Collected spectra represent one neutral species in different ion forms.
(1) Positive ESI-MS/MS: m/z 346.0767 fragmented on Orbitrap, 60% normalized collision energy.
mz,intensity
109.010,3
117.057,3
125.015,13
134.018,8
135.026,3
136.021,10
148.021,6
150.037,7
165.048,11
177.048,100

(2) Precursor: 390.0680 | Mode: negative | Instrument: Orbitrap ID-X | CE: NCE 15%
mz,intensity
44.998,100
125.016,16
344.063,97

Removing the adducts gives 345.0694 from 346.0767 as [M+H]+; 345.0698 from 390.0680 as [M+HCOO]-.
1. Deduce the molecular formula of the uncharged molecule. C17H16ClN3OS
2. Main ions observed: from the [M+HCOO]- precursor, 344.063 C17H15ClN3OS-
3. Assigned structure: Cn1nc(-c2cccs2)cc1CNC(=O)Cc1ccccc1Cl
